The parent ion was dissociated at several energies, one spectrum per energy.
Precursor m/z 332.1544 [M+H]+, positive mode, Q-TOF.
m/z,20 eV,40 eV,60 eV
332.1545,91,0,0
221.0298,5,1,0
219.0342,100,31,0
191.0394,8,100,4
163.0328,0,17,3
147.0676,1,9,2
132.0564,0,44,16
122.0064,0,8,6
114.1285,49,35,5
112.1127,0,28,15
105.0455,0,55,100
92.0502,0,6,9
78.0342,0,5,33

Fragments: 219.0342 C9H7N4OS+; 191.0394 C8H7N4S+; 114.1285 C7H16N+; 112.1127 C7H14N+; 78.0342 C5H4N+
Formula: C16H21N5OS
Smiles: CC1CCCC(C)N1C(=O)CSc1n[nH]c(-c2ccccn2)n1
